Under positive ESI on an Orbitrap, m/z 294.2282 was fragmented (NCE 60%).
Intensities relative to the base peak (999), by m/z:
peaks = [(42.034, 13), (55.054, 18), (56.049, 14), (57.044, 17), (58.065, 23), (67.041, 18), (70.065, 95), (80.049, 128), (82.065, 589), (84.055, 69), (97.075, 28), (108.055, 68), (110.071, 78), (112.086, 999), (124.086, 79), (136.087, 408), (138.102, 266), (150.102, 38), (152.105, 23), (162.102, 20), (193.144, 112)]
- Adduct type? [M+H]+
- What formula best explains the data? C15H27N5O
- Functional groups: amide, tertiary amine, piperazine, imidazole
- Translate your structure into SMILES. CCN(CC)C(=O)CN1CCN(c2nccn2CC)CC1
